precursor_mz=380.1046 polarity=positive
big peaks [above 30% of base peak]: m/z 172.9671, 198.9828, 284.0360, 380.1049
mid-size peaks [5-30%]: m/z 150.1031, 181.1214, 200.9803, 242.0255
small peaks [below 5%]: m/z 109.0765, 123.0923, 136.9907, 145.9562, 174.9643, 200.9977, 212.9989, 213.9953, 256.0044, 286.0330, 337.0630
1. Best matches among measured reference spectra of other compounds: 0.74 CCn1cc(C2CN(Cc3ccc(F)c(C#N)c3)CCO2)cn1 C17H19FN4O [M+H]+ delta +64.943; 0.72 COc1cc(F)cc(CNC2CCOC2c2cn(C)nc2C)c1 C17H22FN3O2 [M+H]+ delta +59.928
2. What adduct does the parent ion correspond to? [M+H]+
3. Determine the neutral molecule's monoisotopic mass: 379.0967
4. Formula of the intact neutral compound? C17H19Cl2N5O
5. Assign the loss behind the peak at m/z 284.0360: C5H8N2
6. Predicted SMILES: Cc1n[nH]c(C)c1C1COCCN1Cc1cn2cc(Cl)cc(Cl)c2n1
7. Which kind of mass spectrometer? Bruker timsTOF Pro 2
8. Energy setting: 20/40/60 eV combined
9. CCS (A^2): 186.9
